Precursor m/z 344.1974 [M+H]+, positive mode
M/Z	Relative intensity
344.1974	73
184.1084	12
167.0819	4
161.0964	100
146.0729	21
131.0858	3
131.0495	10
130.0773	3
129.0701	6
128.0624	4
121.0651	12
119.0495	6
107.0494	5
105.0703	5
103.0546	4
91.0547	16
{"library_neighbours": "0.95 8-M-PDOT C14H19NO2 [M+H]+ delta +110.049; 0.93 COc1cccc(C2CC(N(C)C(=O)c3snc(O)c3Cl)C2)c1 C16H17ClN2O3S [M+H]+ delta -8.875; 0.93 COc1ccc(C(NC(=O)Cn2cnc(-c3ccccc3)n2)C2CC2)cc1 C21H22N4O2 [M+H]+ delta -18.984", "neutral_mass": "343.1896", "formula": "C19H25N3O3", "diagnostic_ions": "121.0651 = methoxybenzyl, 107.0494 = hydroxybenzyl, 91.0547 = benzyl/tropylium", "rdbe": "9", "smiles": "c12ccc(OC)cc1CC(NCC1CCC(c3nc(C)no3)O1)CC2", "instrument": "Bruker timsTOF Pro 2", "collision_energy": "stepped 20/40/60 eV", "ccs": "180.9"}
